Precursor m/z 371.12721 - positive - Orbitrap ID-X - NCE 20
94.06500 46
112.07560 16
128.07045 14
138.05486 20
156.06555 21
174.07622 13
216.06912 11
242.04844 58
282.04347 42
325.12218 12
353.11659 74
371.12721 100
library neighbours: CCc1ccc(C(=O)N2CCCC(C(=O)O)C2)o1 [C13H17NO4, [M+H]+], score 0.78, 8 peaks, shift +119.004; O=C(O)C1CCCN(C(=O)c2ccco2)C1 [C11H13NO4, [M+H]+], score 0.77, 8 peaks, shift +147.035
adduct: [M+H]+
neutral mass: 370.1199
formula: C16H22N2O6S
fragments: 353.11659 C16H21N2O5S+; 282.04347 C12H12NO5S+; 242.04844 C10H12NO4S+; 156.06555 C7H10NO3+; 138.05486 C7H8NO2+; 128.07045 C6H10NO2+; 112.07560 C6H10NO+; 94.06500 C6H8N+
smiles: C1CCN(S(=O)(=O)c2cc(C(=O)N3CCCC(C(=O)O)C3)oc2C)C1
